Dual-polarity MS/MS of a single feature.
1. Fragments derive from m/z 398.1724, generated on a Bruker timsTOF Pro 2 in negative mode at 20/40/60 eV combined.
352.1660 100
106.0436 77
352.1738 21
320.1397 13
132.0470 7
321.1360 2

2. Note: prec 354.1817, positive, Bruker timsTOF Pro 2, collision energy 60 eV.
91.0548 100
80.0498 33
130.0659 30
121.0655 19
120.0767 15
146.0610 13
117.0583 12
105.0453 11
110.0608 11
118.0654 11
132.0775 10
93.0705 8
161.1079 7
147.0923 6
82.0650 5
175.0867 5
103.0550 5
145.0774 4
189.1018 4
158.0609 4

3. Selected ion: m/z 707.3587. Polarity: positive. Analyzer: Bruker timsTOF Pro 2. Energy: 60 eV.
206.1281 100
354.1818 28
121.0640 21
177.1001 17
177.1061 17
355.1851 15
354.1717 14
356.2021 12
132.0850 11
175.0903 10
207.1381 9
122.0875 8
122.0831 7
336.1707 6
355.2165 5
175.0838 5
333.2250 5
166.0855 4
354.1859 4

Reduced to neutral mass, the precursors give 353.1742 from 398.1724 as [M+HCOO]-; 353.1744 from 354.1817 as [M+H]+; 353.1757 from 707.3587 as [2M+H]+.
Formula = C20H23N3O3
Fragments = from the [2M+H]+ precursor, 354.1818 C20H24N3O3+; 336.1707 C20H22N3O2+; 206.1281 C11H16N3O+; 166.0855 C9H12NO2+; 121.0640 C8H9O+
Smiles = O(C)c1ccccc1CC(=O)NCC1CC(=O)N(C)C1c1ccncc1
